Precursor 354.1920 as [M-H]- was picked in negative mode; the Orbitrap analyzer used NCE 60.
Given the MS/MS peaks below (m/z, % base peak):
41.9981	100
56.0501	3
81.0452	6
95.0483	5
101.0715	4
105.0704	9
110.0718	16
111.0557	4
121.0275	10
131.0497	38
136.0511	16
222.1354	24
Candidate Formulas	C12H30FN7S2 (+1.3 ppm), C12H30N5O5P (+2.3 ppm), C16H29ClF3N3 (-2.6 ppm), C19H33NOS2 (-3.0 ppm), C19H25N5O2 (-4.4 ppm); 16 CHNOPSFCl formulas within 5 ppm
Formula	C19H25N5O2
Smiles	Cc1ccc(CC(=O)N2CCN(C(=O)Nc3cc(C)nn3C)CC2)cc1
